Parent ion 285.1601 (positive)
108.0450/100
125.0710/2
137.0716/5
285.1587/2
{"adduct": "[M+H]+", "formula": "C17H20N2O2", "smiles": "Cc1[nH]ccc1C(=O)NCC1CCOC1c1ccccc1", "instrument": "Bruker timsTOF Pro 2", "collision_energy": "20 eV", "ccs": "167.2"}
